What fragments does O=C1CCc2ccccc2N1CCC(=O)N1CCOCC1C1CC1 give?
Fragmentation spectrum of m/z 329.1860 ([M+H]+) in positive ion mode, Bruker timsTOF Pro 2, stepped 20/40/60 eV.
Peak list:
peak_mz | relative abundance
98.0602 | 0.24
117.0577 | 0.12
132.0812 | 1.00
148.0762 | 0.11
160.0763 | 0.71
182.1182 | 0.06
202.0870 | 0.99
329.1861 | 0.15
